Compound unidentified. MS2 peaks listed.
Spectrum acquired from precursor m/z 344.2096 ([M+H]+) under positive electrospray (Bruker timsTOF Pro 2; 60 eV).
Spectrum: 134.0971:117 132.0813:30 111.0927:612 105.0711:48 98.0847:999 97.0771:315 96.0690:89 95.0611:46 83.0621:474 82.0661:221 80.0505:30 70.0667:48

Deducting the [M+H]+ adduct from the precursor gives 344.2096 - 1.0073 = 343.2023 Da.
26 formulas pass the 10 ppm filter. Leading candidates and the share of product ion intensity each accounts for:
C16H30N3O3P -0.5 ppm, 100%
C18H25N5O2 +4.4 ppm, 100%
C13H23F2N9 -6.2 ppm, 100%
C13H26ClN9 +6.9 ppm, 100%
C23H25N3 -7.4 ppm, 100%
The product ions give C18H25N5O2 and C23H25N3 the same support; formula: C18H25N5O2 (+4.4 ppm, RDBE 9).
Annotated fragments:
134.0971 C9H12N+, loss of C9H14N4O2
111.0927 C6H11N2+, loss of C12H15N3O2
105.0711 C8H9+, loss of C10H17N5O2
98.0847 C5H10N2+, loss of C13H16N3O2
97.0771 C5H9N2+, loss of C13H17N3O2
96.0690 C5H8N2+, loss of C13H18N3O2
83.0621 C4H7N2+, loss of C14H19N3O2
82.0661 C5H8N+, loss of C13H18N4O2
70.0667 C4H8N+, loss of C14H18N4O2
Portions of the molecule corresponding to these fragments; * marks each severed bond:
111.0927 *CN1CCN(C*)CC1
105.0711 *c1c(C)cccc1C
83.0621 *N1CCN(*)CC1
Pretty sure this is Cc1nc(CN2CCN(CC(=O)Nc3c(C)cccc3C)CC2)no1 - formula checks out as C18H25N5O2.
